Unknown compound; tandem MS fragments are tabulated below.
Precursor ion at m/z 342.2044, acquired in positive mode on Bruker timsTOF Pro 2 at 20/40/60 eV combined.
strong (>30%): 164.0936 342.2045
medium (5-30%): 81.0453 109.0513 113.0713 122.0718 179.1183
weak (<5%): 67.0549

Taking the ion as [M+H]+, the neutral mass is 342.2044 - 1.0073 = 341.1971 Da.
Accurate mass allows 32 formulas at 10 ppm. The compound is C17H23N7O (+2.1 ppm, 10 rings plus double bonds).
Given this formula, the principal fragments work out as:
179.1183 C10H15N2O+, loss of C7H9N5
164.0936 C7H10N5+, loss of C10H14N2O
113.0713 C5H9N2O+, loss of C12H15N5
81.0453 C4H5N2+, loss of C13H19N5O
Cleavage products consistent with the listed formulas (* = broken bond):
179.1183 *C1CCC(Cc2nnc(CC)o2)C1
164.0936 *Nc1c(C)c(C)nc2ncnn12
113.0713 *Cc1nnc(CC)o1
Assigned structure CCc1nnc(CC2CCC(Nc3c(C)c(C)nc4ncnn34)C2)o1; molecular formula C17H23N7O.
